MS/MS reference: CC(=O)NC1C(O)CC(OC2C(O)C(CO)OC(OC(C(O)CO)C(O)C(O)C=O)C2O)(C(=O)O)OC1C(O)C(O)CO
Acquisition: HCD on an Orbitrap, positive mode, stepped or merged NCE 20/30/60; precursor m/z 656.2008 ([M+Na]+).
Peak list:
MZ = 656.2004, 365.1573, 365.1050, 314.0844
intensity = 20, 4, 100, 24
